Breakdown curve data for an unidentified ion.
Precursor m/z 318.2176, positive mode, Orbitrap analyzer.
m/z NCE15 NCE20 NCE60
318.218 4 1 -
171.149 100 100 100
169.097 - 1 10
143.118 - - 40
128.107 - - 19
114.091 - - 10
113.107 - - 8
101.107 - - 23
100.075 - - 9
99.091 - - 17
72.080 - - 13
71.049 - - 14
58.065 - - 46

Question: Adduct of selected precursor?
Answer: [M+H]+
Question: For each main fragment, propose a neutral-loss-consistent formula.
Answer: 171.149 C9H19N2O+, 143.118 C7H15N2O+, 128.107 C7H14NO+, 101.107 C5H13N2+, 99.091 C5H11N2+, 72.080 C4H10N+, 71.049 C4H7O+, 58.065 C3H8N+
Question: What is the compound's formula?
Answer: C18H27N3O2
Question: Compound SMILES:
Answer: Cc1ccc(NC(=O)N2CCCN(C3CCOC3)CC2)cc1C
